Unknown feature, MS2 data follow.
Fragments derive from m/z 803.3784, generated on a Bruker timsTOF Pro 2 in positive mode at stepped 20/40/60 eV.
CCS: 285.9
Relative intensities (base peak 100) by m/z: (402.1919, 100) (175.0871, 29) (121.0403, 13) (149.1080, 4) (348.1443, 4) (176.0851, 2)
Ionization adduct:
[2M+H]+
How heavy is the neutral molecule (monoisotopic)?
401.1852
Formula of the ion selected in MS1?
C46H47N10O4+
Interpreted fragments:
402.1919 C23H24N5O2+, 175.0871 C10H11N2O+, 121.0403 C6H5N2O+
Fragment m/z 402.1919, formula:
C23H24N5O2+
Chemical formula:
C23H23N5O2
Rings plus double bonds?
15
Substructures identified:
amide; benzene ring; pyridine
Molecular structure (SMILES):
O=C(NCc1cccc(NC(=O)c2ccncc2)c1)c1ccc(NCC2CC2)nc1
